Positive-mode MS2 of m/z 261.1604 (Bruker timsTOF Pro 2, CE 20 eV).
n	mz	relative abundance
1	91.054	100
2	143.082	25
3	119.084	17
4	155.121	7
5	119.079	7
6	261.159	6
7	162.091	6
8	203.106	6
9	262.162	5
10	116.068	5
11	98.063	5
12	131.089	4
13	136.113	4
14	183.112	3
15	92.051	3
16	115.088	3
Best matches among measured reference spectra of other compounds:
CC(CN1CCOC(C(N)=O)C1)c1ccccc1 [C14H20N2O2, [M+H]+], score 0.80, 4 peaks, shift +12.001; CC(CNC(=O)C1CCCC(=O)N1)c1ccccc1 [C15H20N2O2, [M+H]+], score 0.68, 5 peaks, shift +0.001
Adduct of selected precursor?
[M+H-NH3]+
So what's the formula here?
C15H23N3O2
Which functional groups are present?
amide; urea; benzene ring
Molecule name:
2-(carbamoylamino)-3-methyl-N-(2-phenylpropyl)butanamide
Top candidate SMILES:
CC(CNC(=O)C(NC(N)=O)C(C)C)c1ccccc1
